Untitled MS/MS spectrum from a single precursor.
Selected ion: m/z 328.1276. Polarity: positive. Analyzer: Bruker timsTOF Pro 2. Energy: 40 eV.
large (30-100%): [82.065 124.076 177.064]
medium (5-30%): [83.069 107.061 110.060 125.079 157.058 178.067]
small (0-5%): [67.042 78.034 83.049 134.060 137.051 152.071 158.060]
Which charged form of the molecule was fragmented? [M+H]+
Molecular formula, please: C15H16F3N3O2
Deduced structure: Cc1noc(C)c1C(C)C(=O)N(CC(F)(F)F)c1ccccn1
